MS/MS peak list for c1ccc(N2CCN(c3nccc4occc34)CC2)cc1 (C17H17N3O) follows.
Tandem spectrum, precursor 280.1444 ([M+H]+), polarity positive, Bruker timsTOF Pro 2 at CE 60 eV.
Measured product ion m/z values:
dominant: [77.0389 [C6H5+], 90.0345 [C6H4N+], 118.0296 [C7H4NO+], 161.0715 [C9H9N2O+]]
intermediate: [91.0548 [C7H7+], 92.0514 [C6H6N+], 103.0550 [C8H7+], 106.0659 [C7H8N+], 118.0660 [C8H8N+], 120.0451 [C7H6NO+], 120.0816 [C8H10N+], 135.0564 [C7H7N2O+], 159.0558 [C9H7N2O+], 171.0560 [C10H7N2O+]]
